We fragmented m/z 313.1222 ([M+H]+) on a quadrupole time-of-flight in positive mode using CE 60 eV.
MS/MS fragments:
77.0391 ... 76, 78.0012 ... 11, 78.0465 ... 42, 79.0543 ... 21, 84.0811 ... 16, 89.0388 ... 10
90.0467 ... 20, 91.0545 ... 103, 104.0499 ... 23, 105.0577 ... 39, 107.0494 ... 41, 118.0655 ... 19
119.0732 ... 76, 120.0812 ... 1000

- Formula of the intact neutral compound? C14H20N2O4S
- Functional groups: carboxylic acid; tertiary amine; sulfonamide; benzene ring; pyrrolidine
- Structure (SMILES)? CNS(=O)(=O)c1ccc(CN2CCCC2(C)C(=O)O)cc1
